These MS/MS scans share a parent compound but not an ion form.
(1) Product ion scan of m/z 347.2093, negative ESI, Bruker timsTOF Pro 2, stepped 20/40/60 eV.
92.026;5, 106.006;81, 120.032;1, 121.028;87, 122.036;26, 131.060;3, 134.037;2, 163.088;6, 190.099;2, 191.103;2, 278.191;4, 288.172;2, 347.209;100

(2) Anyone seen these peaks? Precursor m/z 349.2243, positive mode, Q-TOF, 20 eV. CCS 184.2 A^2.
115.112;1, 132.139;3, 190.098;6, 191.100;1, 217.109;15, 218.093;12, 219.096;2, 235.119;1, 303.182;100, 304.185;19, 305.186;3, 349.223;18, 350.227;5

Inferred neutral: 348.2166 from 347.2093 as [M-H]-; 348.2170 from 349.2243 as [M+H]+
Formula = C18H28N4O3
Fragments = from the [M+H]+ precursor, 303.182 C16H23N4O2+; 218.093 C11H12N3O2+; 217.109 C11H13N4O+; 190.098 C10H12N3O+; 132.139 C7H18NO+
Smiles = CCOCC(NC(=O)C1CCN(c2oc(C)nc2C#N)CC1)C(C)C
